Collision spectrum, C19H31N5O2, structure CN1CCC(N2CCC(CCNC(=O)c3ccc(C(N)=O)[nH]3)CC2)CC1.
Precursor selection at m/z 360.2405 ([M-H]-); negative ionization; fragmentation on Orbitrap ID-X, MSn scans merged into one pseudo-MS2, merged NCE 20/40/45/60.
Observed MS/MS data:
41.9982 355 CNO-
66.0347 164 C4H4N-
91.0301 107 C5H3N2-
109.0406 140 C5H5N2O-
317.2345 244 C18H29N4O-
360.2406 999 C19H30N5O2-
